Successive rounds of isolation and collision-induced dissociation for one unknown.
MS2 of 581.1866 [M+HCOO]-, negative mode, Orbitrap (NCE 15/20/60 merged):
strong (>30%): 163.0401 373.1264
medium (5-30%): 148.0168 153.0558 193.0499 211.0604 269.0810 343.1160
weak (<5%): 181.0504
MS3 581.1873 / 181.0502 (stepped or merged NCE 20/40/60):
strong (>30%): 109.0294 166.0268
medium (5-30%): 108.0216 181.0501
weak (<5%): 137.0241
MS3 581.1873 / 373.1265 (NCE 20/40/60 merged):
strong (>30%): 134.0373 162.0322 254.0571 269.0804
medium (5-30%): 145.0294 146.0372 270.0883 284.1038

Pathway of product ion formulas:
C27H33O14-, minus C18H24O10 gives C9H9O4-
C27H33O14-, minus C7H12O7 gives C20H21O7-
Provide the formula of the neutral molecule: C26H32O12. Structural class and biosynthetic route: Shikimates and Phenylpropanoids / Lignans / Furofuranoid lignans. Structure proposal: COc1cc(C2OCC3C(c4ccc(OC5OC(CO)C(O)C(O)C5O)c(OC)c4)OCC23O)ccc1O. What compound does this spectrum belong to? 8-Hydroxypinoresinol 4'-glucoside. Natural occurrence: Valeriana prionophylla, Eucommia ulmoides.
